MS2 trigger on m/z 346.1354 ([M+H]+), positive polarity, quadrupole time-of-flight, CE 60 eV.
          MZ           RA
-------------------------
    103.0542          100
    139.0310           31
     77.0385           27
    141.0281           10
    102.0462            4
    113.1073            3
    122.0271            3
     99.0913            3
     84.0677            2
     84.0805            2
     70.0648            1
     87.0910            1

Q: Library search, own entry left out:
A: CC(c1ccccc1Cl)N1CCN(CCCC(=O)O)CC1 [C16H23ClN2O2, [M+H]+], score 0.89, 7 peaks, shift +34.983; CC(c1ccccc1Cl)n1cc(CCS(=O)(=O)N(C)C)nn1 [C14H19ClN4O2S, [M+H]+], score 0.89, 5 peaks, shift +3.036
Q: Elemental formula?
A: C15H24ClN3O2S
Q: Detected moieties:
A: tertiary amine; sulfonamide; benzene ring; piperazine; aryl chloride
Q: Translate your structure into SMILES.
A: CC(c1ccc(Cl)cc1)N1CCN(CCNS(C)(=O)=O)CC1
Q: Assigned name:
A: N-(2-{4-[1-(4-chlorophenyl)ethyl]piperazin-1-yl}ethyl)methanesulfonamide
